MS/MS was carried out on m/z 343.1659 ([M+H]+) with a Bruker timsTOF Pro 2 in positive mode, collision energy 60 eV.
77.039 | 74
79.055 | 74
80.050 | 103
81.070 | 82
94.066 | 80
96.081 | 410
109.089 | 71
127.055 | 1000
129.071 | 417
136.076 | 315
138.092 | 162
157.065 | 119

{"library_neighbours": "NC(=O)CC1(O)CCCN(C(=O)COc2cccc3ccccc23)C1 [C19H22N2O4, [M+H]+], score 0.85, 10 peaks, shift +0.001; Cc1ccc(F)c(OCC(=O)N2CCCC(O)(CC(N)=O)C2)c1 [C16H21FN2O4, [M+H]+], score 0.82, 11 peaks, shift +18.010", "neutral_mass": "342.1580", "formula": "C19H22N2O4", "fragments": "138.092 C8H12NO+; 136.076 C8H10NO+; 129.071 C10H9+; 127.055 C10H7+; 96.081 C6H10N+", "smiles": "NC(=O)CC1(O)CCCN(C(=O)COc2ccc3ccccc3c2)C1"}
